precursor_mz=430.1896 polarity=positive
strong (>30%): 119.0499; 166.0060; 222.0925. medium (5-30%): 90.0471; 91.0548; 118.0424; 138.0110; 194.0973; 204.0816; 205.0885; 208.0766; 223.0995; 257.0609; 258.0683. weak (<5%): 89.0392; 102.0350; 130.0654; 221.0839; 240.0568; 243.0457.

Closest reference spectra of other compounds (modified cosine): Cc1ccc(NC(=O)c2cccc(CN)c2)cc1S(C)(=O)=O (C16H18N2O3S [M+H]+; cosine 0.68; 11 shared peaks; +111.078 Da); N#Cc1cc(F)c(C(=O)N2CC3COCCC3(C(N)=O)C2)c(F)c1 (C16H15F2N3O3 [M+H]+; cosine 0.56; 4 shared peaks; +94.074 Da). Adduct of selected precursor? [M+H]+. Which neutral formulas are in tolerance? C23H28ClN3O3 (+0.9 ppm), C11H25F6N9S (-8.1 ppm), C19H23F4N5O2 (+8.2 ppm); 131 CHNOPSFCl formulas within 10 ppm. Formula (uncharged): C23H28ClN3O3. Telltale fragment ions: 91.0548 = benzyl/tropylium. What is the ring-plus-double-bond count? 11. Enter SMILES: O=C(Nc1ccc(Cl)c(CN2CCOCC2)c1)c1cccc(CN2CCOCC2)c1. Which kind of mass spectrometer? Bruker timsTOF Pro 2. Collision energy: 60 eV. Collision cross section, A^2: 217.7.
